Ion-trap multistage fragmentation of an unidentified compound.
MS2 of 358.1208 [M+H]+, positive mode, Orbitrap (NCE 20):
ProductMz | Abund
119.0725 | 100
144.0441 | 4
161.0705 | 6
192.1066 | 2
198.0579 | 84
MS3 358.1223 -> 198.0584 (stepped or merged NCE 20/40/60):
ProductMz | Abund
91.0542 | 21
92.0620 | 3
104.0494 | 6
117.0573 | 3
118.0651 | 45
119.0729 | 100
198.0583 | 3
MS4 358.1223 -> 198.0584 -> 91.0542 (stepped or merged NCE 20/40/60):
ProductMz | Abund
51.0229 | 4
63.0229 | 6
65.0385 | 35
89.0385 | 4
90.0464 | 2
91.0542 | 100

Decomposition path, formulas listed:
C18H20N3O3S+ -(C9H8N2O)-> C9H12NO2S+ -(C2H5NO2S)-> C7H7+
formula	C18H19N3O3S
smiles	CC(NC(=O)c1cccc(CC#N)c1)c1ccccc1NS(C)(=O)=O
